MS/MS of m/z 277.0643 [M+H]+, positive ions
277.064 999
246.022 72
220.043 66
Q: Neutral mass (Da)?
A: 276.0569
Q: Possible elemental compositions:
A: C13H12N2O3S (+0.6 ppm), C13H9F5O (-1.2 ppm), C8H15F2O6P (-1.5 ppm), C8H15F3N2OS2 (-2.8 ppm), C8H13ClN6OS (+3.7 ppm); 24 CHNOPSFCl formulas within 5 ppm
Q: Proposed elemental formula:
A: C13H12N2O3S
Q: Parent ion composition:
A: C13H13N2O3S+
Q: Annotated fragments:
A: 246.022 C12H8NO3S+; 220.043 C11H10NO2S+
Q: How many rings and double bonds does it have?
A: 9
Q: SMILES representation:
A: CNC(=O)c1sc(-c2cccc(C(=O)O)c2)nc1C
Q: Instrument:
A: Orbitrap ID-X
Q: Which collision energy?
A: NCE 20
